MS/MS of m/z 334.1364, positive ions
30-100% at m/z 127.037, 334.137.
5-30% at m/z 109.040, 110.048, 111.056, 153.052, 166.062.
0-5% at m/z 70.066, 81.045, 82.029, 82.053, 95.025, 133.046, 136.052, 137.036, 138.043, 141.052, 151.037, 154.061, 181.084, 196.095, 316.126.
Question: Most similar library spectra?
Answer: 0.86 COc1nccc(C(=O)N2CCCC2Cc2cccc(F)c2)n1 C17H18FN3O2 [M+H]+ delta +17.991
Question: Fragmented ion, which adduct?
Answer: [M+H]+
Question: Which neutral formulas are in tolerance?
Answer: C9H19ClF3N7O (-0.1 ppm), C17H17F2N3O2 (+0.7 ppm), C12H17F6N3O (+4.6 ppm); 53 CHNOPSFCl formulas within 10 ppm
Question: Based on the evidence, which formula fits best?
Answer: C17H17F2N3O2
Question: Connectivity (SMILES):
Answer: c1(OC)nccc(C(=O)N2CCCC2Cc2cc(F)ccc2F)n1
Question: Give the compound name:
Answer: 4-{2-[(2,5-difluorophenyl)methyl]pyrrolidine-1-carbonyl}-2-methoxypyrimidine
Question: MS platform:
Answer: Bruker timsTOF Pro 2
Question: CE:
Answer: stepped 20/40/60 eV
Question: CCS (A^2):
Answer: 168.7
